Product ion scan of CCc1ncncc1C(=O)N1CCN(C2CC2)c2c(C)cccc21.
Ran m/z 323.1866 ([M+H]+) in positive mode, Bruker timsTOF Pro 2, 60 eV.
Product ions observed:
peaks <- data.frame(mz = c(80.050, 145.077, 173.108, 205.077, 207.091, 221.097, 222.087, 224.102, 235.087, 237.094, 249.099),
  intensity = c(46, 49, 100, 42, 42, 60, 48, 49, 72, 63, 52),
  assignment = c("C5H6N+", "C9H9N2+", "C11H13N2+", NA, NA, NA, NA, NA, "C15H11N2O+", NA, NA))
Collision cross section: 178.1
